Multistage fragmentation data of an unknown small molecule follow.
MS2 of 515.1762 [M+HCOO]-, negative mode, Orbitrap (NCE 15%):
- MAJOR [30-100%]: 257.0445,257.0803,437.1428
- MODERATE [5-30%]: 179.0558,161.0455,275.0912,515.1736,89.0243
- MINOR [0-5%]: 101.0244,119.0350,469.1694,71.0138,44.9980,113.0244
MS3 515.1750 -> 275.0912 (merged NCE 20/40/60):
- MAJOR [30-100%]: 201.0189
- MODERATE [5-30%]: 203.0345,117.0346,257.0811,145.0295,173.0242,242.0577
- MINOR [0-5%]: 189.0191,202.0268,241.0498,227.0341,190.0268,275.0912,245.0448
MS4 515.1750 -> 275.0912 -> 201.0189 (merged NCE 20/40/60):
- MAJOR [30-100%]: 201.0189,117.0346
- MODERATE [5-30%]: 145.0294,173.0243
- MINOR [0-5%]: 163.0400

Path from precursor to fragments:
C23H31O13- -(C8H16O8)-> C15H15O5- -(C4H10O)-> C11H5O4-
Q: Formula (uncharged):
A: C22H30O11
Q: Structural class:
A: Lipids and lipid-like molecules > Fatty Acyls > Fatty acyl glycosides
Q: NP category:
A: Shikimates and Phenylpropanoids > Coumarins
Q: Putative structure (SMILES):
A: COc1cc2oc(=O)ccc2c(OC)c1CC(O)C(C)(C)OC1OC(CO)C(O)C(O)C1O
Q: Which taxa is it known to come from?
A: Toddalia asiatica
